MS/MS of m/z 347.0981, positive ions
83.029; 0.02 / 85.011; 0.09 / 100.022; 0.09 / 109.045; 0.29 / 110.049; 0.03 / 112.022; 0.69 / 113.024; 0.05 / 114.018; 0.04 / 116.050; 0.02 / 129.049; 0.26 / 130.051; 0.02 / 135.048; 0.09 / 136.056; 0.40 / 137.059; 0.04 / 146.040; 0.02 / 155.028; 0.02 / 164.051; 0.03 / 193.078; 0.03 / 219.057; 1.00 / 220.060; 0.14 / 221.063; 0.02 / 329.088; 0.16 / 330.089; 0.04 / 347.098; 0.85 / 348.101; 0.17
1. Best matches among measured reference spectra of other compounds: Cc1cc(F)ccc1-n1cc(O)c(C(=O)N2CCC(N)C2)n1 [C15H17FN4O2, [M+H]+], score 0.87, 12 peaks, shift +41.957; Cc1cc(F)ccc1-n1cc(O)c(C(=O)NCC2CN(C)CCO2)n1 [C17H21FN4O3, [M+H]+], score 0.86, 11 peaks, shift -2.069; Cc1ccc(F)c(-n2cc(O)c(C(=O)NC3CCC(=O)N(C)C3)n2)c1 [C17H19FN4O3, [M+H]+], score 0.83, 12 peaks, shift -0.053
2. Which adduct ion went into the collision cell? [M+H]+
3. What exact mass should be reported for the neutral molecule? 346.0900
4. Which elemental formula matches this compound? C16H15FN4O2S
5. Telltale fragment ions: 109.045 = fluorobenzyl
6. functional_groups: amide; benzene ring; pyrazole; thiazole; aryl fluoride
7. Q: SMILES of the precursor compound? Cc1cc(F)ccc1-n1cc(O)c(C(=O)NCCc2cscn2)n1
8. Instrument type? Bruker timsTOF Pro 2
9. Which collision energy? stepped 20/40/60 eV
10. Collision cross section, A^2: 185.6
